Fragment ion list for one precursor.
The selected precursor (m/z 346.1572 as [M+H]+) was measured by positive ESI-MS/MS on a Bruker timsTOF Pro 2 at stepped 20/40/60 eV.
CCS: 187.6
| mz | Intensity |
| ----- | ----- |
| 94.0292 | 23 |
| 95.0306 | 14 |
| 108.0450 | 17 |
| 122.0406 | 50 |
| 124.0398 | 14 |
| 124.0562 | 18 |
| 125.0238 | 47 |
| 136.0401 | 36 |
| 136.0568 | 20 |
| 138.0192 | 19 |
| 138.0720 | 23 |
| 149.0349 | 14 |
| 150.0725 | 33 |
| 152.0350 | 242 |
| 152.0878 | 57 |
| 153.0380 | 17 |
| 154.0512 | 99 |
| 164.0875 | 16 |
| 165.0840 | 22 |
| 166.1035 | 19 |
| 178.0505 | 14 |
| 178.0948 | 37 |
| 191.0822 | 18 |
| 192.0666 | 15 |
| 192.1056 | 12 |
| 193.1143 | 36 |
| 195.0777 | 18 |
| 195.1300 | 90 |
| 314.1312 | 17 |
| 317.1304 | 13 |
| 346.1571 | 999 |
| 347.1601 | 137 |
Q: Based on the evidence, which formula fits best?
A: C18H20FN3O3
Q: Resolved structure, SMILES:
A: c1cccc(F)c1N1CCN(C(=O)c2c[nH]c(=O)cc2OC)C(C)C1
